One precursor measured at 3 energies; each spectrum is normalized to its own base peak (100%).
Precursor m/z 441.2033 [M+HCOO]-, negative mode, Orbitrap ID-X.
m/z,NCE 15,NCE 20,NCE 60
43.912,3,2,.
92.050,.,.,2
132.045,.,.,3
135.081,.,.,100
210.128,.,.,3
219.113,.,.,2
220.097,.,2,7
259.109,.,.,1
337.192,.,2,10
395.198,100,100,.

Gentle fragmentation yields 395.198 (C23H27N2O4-) as the main ion, while stronger fragmentation makes 135.081 (C9H11O-) the main ion.
Determine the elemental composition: C23H28N2O4. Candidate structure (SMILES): CC(C)c1ccccc1OCC(=O)Nc1ccc(C(=O)NCC2CCCO2)cc1.
